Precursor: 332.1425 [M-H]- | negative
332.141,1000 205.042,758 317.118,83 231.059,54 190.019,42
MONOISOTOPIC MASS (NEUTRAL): 333.1511. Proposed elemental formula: C17H23N3O2S. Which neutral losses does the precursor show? CH3 (a methyl radical) to 317.118. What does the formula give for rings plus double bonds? 8. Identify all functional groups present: amide, methoxy, thioether, benzene ring, imidazole. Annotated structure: COc1ccc(-c2cnc(SCCNC(=O)C(C)(C)C)[nH]2)cc1. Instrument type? Orbitrap ID-X. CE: NCE 20.
